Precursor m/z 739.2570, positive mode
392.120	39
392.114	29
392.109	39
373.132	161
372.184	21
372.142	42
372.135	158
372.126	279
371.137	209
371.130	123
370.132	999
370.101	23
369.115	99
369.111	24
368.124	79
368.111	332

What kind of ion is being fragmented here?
[2M+H]+
Molecular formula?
C20H20ClN3O2
The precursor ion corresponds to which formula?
C40H41Cl2N6O4+
What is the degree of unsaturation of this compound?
12
MS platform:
Bruker timsTOF Pro 2
CE:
20 eV
CCS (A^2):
263.1
